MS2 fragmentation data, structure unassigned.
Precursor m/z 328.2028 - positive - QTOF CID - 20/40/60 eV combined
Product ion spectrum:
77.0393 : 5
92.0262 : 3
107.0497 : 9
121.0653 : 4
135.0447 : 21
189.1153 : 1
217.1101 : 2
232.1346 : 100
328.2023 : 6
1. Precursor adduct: [M+H]+
2. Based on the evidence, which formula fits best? C19H25N3O2
3. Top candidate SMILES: COc1cccc(C(=O)N2CCCCC2Cn2nc(C)cc2C)c1
